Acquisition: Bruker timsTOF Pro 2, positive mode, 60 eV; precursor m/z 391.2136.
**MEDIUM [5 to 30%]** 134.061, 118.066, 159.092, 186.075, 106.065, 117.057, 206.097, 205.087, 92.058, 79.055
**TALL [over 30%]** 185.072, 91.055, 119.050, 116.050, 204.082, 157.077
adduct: [M+H]+
formula: C23H26N4O2
smiles: CC(CC)NC(=O)c1cccc(CNC(=O)c2cnc(C)n2-c2ccccc2)c1
